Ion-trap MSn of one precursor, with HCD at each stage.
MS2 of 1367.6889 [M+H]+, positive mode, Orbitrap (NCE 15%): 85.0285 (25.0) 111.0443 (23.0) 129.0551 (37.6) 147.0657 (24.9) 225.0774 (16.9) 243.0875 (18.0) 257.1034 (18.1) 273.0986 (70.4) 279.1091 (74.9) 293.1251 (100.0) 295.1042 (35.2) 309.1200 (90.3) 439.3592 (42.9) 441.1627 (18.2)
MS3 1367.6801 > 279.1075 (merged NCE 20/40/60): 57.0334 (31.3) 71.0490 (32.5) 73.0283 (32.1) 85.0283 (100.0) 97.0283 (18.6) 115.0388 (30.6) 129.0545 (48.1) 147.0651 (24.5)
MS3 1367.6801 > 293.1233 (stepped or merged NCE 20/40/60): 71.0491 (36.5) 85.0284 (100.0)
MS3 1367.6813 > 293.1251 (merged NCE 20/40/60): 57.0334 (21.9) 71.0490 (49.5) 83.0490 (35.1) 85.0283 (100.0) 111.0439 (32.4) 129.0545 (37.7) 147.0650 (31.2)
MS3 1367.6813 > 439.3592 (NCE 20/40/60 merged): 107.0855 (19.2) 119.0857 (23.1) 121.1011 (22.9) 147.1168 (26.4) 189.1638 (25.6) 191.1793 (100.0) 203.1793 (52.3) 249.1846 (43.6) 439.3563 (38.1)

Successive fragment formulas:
C65H107O30+ -(C54H88O22)-> C11H19O8+
C65H107O30+ -(C53H86O22)-> C12H21O8+
C65H107O30+ -(C53H86O22)-> C12H21O8+
Q: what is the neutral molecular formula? C65H106O30. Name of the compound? Raddeanoside R8. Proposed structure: CC1OC(OC2C(CO)OC(OCC3OC(OC(=O)C45CCC(C)(C)CC4C4=CCC6C7(C)CCC(OC8OCC(O)C(O)C8OC8OC(CO)C(O)C(O)C8OC8OC(C)C(O)C(O)C8O)C(C)(C)C7CCC6(C)C4(C)CC5)C(O)C(O)C3O)C(O)C2O)C(O)C(O)C1O.
